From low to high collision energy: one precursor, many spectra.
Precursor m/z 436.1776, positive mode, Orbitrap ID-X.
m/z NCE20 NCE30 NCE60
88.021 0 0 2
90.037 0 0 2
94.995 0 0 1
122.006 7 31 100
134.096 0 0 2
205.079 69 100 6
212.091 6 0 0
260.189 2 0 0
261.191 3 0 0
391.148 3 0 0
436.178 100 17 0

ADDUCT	[M+H]+
FRAGMENTS	205.079 C11H13N2S+; 122.006 C6H4NS+
FORMULA	C21H24F3N5S
SMILES	N#Cc1ccc(CN2CCC(N3CCN(c4cccc(C(F)(F)F)n4)CC3)CC2)s1
